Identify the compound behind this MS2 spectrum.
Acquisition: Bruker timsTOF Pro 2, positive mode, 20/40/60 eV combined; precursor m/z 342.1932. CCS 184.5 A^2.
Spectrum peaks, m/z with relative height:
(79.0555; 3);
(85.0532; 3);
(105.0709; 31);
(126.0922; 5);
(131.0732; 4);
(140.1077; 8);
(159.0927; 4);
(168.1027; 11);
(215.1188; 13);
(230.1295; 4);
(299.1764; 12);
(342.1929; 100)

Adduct [M+H]+ -> M = 342.1932 - 1.0073 = 341.1859 Da
Against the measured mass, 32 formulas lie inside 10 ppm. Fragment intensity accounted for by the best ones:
C15H24FN5O3 -1.2 ppm, 83%
C18H23N5O2 +2.2 ppm, 100%
C13H24ClN9 +4.7 ppm, 93%
C17H27NO6 +6.1 ppm, 92%
C16H22F3N5 +9.4 ppm, 86%
The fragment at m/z 85.0532 argues against C13H24ClN9, since only C18H23N5O2 gives a fit, namely C2H5N4+.
Fragment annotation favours C18H23N5O2, with a +2.2 ppm error and RDBE of 10.
What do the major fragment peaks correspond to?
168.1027 C9H14NO2+, loss of C9H10N4
140.1077 C8H14NO+, loss of C10H10N4O
131.0732 C9H9N+, loss of C9H15N4O2
126.0922 C7H12NO+, loss of C11H12N4O
105.0709 C8H9+, loss of C10H15N5O2
The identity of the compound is Cc1ccccc1Cc1nnn(CC(=O)N2CCOCC2C2CC2)n1, formula C18H23N5O2.
